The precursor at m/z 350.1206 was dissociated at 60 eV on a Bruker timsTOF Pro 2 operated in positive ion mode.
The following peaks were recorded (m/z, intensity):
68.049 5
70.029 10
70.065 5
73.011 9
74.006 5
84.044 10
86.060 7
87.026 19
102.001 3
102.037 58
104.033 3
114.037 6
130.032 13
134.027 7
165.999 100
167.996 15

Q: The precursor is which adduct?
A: [M+H]+
Q: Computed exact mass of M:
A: 349.1130
Q: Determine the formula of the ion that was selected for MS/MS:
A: C13H24N3O4S2+
Q: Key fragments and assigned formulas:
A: 130.032 C5H8NOS+; 102.037 C4H8NS+; 87.026 C4H7S+; 84.044 C4H6NO+; 70.029 C3H4NO+
Q: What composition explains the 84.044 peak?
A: C4H6NO+
Q: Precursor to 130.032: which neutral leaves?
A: C8H16N2O3S
Q: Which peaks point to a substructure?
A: 70.065 = pyrrolinium (proline/pyrrolidine immonium)
Q: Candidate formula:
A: C13H23N3O4S2
Q: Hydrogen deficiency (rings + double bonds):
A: 4
Q: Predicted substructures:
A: amide, sulfonamide, thioether, morpholine, pyrrolidine
Q: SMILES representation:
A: O=C(C1CCCN1S(=O)(=O)N1CCOCC1)N1CCSCC1
